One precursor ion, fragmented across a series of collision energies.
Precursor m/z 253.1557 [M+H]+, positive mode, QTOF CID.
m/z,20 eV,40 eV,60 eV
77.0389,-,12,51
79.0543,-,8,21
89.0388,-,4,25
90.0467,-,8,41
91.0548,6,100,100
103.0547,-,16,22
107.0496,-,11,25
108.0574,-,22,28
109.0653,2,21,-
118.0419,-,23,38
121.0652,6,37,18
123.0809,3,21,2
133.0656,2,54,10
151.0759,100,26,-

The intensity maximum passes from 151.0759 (C9H11O2+) at low energy to 91.0548 (C7H7+) at high energy.
Major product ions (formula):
151.0759 C9H11O2+, 133.0656 C9H9O+, 123.0809 C8H11O+, 121.0652 C8H9O+, 118.0419 C8H6O+, 109.0653 C7H9O+, 108.0574 C7H8O+, 107.0496 C7H7O+
Anyone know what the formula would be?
C13H20N2O3
What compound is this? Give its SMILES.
COc1cccc(C(CO)NC(=O)NC(C)C)c1
